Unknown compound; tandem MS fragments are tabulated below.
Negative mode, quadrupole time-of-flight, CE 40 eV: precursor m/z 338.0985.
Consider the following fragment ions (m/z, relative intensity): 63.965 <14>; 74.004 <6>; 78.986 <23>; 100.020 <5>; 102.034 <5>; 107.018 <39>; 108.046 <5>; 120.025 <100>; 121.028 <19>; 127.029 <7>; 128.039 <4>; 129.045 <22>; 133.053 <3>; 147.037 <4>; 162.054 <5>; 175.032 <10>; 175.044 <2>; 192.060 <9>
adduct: [M-H]-
formula: C15H18FN3O3S
smiles: CC1CCC(NC(=O)NCc2ccc(C#N)c(F)c2)CS1(=O)=O
